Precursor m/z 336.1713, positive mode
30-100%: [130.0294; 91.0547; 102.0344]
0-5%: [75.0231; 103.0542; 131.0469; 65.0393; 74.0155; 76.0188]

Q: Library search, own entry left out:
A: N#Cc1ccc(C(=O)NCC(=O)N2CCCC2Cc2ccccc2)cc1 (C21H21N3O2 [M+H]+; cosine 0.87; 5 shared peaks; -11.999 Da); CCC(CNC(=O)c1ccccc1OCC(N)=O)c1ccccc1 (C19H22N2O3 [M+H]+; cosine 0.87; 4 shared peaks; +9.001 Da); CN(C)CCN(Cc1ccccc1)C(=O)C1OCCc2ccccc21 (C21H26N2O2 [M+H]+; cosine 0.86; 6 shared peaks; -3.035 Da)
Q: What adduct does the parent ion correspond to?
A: [M+H]+
Q: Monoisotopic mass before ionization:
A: 335.1634
Q: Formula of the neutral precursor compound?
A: C20H21N3O2
Q: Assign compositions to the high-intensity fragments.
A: 130.0294 C8H4NO+, 102.0344 C7H4N+, 91.0547 C7H7+, 75.0231 C6H3+
Q: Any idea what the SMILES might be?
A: O=C(NCC(=O)NC(C)CCc1ccccc1)c1ccc(C#N)cc1
Q: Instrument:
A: Bruker timsTOF Pro 2
Q: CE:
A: 60 eV
Q: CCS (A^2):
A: 184.3
